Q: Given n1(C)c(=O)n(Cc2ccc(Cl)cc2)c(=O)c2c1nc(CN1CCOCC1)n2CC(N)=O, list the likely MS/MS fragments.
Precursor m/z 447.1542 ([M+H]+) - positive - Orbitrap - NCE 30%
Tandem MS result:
[447.1537 0.19] <C20H24ClN6O4+>
[360.0853 1.00] <C16H15ClN5O3+>
[343.0587 0.11] <C16H12ClN4O3+>
[332.0910 0.09] <C15H15ClN5O2+>
[303.0644 0.75] <C14H12ClN4O2+>
[125.0158 0.05] <C7H6Cl+>
[100.0755 0.11] <C5H10NO+>
